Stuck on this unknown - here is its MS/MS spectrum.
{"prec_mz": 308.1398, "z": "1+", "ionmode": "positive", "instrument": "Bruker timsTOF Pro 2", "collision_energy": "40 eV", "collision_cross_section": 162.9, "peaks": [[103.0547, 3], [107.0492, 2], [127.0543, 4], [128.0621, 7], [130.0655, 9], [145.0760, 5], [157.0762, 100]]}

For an [M+H]+ ion, the uncharged species has mass 308.1398 - 1.0073 = 307.1325 Da.
Mass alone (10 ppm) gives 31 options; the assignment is C18H17N3O2, error +1.5 ppm, RDBE 12.
Diagnostic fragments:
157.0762 C10H9N2+, loss of C8H9NO2
145.0760 C9H9N2+, loss of C9H9NO2
130.0655 C9H8N+, loss of C9H10N2O2
We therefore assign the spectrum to n1(-c2ccc(CNC(=O)Cc3ccccc3O)cc2)cccn1, a compound of formula C18H17N3O2.
